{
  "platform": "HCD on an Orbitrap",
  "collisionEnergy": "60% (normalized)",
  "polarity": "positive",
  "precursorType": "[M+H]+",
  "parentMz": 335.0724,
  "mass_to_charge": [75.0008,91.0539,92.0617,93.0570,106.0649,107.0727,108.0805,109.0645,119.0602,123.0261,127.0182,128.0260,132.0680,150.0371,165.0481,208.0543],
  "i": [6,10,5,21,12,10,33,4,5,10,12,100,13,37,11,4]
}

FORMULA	C15H15ClN4OS
SMILES	Cc1ccc(NC(=S)NNC(=O)Nc2ccc(Cl)cc2)cc1
